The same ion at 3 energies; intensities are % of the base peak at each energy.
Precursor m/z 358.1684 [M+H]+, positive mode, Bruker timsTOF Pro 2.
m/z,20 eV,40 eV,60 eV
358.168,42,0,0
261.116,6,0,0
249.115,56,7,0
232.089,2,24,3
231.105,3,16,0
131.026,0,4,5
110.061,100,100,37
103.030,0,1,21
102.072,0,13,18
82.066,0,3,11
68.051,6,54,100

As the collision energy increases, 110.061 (C6H8NO+) gives way to 68.051 (C4H6N+) as the dominant ion.
Fragments: 249.115 C12H14FN4O+, 232.089 C12H11FN3O+, 231.105 C12H12FN4+, 110.061 C6H8NO+, 102.072 C5H9FN+, 82.066 C5H8N+, 68.051 C4H6N+
Formula: C18H20FN5O2
Smiles: Cc1noc(C)c1CN1CC(F)CC1CNC(=O)c1ccc(C#N)cn1
